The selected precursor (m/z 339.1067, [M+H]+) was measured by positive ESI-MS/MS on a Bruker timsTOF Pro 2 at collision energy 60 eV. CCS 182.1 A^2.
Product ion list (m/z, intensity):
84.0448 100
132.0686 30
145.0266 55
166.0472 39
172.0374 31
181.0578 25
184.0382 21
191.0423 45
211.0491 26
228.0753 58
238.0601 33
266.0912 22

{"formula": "C15H13F3N4O2", "smiles": "O=C1CCC(C(=O)Nc2ccn(-c3cccc(C(F)(F)F)c3)n2)N1"}
